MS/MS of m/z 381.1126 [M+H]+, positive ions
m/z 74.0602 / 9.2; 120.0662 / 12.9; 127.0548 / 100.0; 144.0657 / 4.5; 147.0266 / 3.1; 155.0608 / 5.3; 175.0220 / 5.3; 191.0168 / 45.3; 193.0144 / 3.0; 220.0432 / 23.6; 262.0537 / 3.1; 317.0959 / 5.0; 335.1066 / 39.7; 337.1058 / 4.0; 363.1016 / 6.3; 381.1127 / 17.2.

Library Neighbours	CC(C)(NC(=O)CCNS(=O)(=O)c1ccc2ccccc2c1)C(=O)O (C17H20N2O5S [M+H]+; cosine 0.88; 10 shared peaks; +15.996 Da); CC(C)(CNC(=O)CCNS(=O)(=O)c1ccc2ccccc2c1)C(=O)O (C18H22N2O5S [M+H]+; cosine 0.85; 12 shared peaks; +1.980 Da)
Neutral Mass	380.1042
Candidate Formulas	C12H23F3N2O4S2 (+0.5 ppm), C17H20N2O6S (+2.9 ppm), C11H16F3N8O2P (-8.6 ppm); 160 CHNOPSFCl formulas within 10 ppm
Formula	C17H20N2O6S
Fragments	363.1016 C17H19N2O5S+; 335.1066 C16H19N2O4S+; 220.0432 C11H10NO2S+; 191.0168 C10H7O2S+; 175.0220 C10H7OS+; 127.0548 C10H7+; 120.0662 C4H10NO3+; 74.0602 C3H8NO+
Smiles	CC(O)(CNC(=O)CCNS(=O)(=O)c1ccc2ccccc2c1)C(=O)O
Instrument	Bruker timsTOF Pro 2
Collision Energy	stepped 20/40/60 eV
Ccs	182.6
